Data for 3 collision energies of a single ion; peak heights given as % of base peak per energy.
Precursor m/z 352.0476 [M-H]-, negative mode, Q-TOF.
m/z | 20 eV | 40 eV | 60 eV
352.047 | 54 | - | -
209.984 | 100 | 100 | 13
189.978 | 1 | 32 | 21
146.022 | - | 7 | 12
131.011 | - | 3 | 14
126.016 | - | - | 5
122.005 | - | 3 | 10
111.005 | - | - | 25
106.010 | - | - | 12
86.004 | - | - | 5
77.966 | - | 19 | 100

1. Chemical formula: C13H14F3NO5S
2. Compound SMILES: O=C(O)C1(CNS(=O)(=O)c2cc(F)c(F)cc2F)CCOCC1
